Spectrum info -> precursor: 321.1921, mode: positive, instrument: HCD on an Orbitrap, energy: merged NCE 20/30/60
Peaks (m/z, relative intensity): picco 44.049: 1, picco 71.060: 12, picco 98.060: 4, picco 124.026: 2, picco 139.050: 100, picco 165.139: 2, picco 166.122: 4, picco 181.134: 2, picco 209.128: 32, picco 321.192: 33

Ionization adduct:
[M+H]+
Formula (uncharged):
C16H24N4O3
Elucidated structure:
COc1nn(C)cc1C(=O)N1CCC(C(=O)N2CCCC2)CC1
